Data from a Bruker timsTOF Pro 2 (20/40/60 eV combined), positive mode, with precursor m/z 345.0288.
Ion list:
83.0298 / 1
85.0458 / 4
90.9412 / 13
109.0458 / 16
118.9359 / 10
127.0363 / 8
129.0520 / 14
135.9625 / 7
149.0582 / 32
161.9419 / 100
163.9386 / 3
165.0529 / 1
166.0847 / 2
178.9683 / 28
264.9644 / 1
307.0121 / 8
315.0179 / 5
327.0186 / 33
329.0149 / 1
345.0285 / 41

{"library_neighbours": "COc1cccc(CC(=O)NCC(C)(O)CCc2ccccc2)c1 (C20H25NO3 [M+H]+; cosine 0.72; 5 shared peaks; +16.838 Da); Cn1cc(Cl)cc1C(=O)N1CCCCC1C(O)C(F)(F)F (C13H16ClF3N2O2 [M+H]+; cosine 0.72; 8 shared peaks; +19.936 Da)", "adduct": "[M+H]+", "neutral_mass": "344.0209", "formula": "C11H12ClF3N2O3S", "precursor_ion": "C11H13ClF3N2O3S+", "fragments": "327.0186 C11H11ClF3N2O2S+, 315.0179 C10H11ClF3N2O2S+, 149.0582 C7H8F3+, 127.0363 C4H6F3O+", "neutral_losses": "H2O (water) to 327.0186, CH2O (formaldehyde) to 315.0179", "rdbe": "5", "smiles": "c1(Cl)c(O)nsc1C(=O)NC(CC1CCCO1)C(F)(F)F"}
